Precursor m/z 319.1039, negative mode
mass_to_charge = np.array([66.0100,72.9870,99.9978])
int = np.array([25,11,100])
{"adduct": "[M-H]-", "candidate_formulas": "C15H17FN4OS (+1.5 ppm), C10H12F4N8 (-2.9 ppm), C20H14F2N2 (-4.1 ppm), C14H21FO5S (+5.6 ppm), C19H19ClF2 (-9.9 ppm); 60 CHNOPSFCl formulas within 10 ppm", "formula": "C15H17FN4OS", "precursor_ion": "C15H16FN4OS-", "smiles": "O=C(NCC1(c2ccc(F)cc2)CCCC1)Nc1nncs1", "instrument": "Bruker timsTOF Pro 2", "collision_energy": "60 eV", "ccs": "177.6"}
